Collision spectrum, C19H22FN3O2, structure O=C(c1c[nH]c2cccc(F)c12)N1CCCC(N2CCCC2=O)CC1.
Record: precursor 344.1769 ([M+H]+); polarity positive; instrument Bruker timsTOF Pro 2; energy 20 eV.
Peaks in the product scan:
m/z 162.0355   8, 183.1498   100, 209.1286   4, 344.1776   14.
